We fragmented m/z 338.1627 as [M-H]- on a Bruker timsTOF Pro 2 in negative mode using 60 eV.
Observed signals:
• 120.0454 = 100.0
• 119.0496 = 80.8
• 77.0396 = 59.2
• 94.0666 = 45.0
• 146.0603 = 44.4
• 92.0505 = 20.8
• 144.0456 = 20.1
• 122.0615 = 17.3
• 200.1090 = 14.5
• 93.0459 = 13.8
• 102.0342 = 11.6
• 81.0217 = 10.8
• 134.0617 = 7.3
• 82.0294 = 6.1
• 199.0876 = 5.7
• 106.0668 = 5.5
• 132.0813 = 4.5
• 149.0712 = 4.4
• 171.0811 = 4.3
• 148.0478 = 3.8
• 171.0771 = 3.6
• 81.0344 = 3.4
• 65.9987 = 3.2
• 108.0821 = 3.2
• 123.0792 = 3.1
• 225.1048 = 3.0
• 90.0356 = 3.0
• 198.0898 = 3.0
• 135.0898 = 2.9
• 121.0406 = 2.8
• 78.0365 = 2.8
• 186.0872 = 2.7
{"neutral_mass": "339.1695", "formula": "C18H21N5O2", "smiles": "O=C(c1ccccc1)N1CCC2(CCN(C(=O)c3c[nH]nn3)CC2)C1"}
